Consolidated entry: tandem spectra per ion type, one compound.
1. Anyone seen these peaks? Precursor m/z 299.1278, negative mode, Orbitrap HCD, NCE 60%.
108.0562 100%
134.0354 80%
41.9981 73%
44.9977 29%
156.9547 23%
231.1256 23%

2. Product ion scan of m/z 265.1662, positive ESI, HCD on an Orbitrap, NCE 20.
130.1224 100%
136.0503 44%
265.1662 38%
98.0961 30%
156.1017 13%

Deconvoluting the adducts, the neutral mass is 264.1584 from 299.1278 as [M+Cl]-; 264.1589 from 265.1662 as [M+H]+.
{"formula": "C13H20N4O2", "fragments": "from the [M+Cl]- precursor, 231.1256 C12H15N4O-, 134.0354 C6H4N3O-, 108.0562 C5H6N3-, 41.9981 CNO-", "smiles": "COC1(C)CCCN(C(=O)Nc2ccnnc2C)C1"}
